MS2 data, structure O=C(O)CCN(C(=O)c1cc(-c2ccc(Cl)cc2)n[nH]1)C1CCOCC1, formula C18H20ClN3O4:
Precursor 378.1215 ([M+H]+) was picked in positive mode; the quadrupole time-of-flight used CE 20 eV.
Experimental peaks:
174.114: 4
205.017: 18
223.028: 3
234.044: 51
236.059: 3
276.054: 100
294.065: 95
306.066: 42
318.102: 4
360.113: 11
378.123: 32
CCS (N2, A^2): 194.0
